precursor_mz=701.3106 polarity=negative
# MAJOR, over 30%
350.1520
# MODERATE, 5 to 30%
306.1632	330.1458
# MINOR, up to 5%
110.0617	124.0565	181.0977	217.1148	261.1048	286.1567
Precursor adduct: [2M-H]-. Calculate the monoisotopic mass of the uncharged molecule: 351.1594. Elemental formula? C17H22FN3O4. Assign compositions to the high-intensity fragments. 350.1520 C17H21FN3O4-; 330.1458 C17H20N3O4-; 124.0565 C7H7FN-. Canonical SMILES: Cc1cc(F)c(NC(=O)C2CCN(C(=O)N(C)C)CC2)cc1C(=O)O. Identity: 5-[1-(dimethylcarbamoyl)piperidine-4-amido]-4-fluoro-2-methylbenzoic acid. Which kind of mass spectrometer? Bruker timsTOF Pro 2. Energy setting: 40 eV. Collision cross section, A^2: 267.9.
